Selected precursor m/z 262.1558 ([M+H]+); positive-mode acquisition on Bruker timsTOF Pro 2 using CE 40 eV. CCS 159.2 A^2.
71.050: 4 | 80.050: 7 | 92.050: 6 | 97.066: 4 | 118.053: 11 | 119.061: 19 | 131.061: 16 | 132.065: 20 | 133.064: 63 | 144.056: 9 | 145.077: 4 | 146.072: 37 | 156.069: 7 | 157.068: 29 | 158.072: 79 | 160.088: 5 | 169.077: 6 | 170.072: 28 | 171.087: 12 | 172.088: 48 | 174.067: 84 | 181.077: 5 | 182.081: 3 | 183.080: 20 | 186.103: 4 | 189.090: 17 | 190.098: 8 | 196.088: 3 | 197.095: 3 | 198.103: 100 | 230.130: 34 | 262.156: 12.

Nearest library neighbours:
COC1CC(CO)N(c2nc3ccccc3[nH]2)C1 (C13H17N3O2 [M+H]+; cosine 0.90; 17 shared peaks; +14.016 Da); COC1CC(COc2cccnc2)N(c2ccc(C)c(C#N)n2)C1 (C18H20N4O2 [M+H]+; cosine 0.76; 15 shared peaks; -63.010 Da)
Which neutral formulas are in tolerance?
C14H19N3O2 (+3.1 ppm), C9H20ClN7 (+6.3 ppm), C9H19F4N3O (+8.0 ppm), C11H23N3O2S (-9.9 ppm); 9 CHNOPSFCl formulas within 10 ppm
Give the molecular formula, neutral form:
C14H19N3O2
Determine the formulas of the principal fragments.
230.130 C13H16N3O+; 198.103 C12H12N3+; 174.067 C9H8N3O+; 172.088 C10H10N3+; 170.072 C10H8N3+; 158.072 C9H8N3+; 146.072 C8H8N3+; 119.061 C7H7N2+
Connectivity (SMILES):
COCC1CC(OC)CN1c1nc2ccccc2[nH]1
